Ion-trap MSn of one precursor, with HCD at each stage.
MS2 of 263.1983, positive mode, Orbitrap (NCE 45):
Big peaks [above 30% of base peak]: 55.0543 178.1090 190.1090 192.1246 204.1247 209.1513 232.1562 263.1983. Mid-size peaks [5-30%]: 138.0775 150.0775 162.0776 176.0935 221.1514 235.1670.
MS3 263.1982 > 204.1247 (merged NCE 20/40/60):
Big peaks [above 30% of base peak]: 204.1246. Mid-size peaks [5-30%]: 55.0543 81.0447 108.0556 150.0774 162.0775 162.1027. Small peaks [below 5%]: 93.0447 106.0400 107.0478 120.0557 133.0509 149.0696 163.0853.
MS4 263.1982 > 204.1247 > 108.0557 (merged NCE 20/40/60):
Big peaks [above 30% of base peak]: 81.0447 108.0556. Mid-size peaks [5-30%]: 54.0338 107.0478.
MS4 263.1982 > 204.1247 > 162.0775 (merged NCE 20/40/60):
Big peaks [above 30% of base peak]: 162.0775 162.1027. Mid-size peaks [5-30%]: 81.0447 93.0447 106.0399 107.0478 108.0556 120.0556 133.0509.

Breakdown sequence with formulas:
C13H23N6+ -(C3H9N)-> C10H14N5+ -(C5H8N2)-> C5H6N3+
C13H23N6+ -(C3H9N)-> C10H14N5+ -(C3H6)-> C7H8N5+
{"adduct": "[M+H]+", "formula": "C13H22N6", "name": "Adriforant", "smiles": "C1CC(NC)CN1c1cc(NCC2CC2)nc(N)n1"}
